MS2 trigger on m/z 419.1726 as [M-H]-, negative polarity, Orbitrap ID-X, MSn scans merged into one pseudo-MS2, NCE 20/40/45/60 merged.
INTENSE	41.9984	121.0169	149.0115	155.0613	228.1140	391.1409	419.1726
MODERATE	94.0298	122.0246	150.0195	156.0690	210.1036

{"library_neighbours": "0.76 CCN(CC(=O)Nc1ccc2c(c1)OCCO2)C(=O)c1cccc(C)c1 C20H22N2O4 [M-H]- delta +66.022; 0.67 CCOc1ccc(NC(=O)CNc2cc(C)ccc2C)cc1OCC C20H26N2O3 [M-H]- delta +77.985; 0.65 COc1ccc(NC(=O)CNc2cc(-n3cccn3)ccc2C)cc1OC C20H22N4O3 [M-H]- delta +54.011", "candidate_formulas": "C23H24N4O4 (+0.3 ppm), C21H32ClF2O2P (+0.5 ppm), C17H30Cl2N6O2 (-2.0 ppm), C18H25ClN8O2 (+2.3 ppm); 74 CHNOPSFCl formulas within 5 ppm", "formula": "C23H24N4O4", "neutral_losses": "C2H4 (ethylene) to 391.1409", "smiles": "O=C(Cn1cc(-c2ccccc2)c(N2CCOCC2)n1)Nc1ccc2c(c1)OCCO2"}
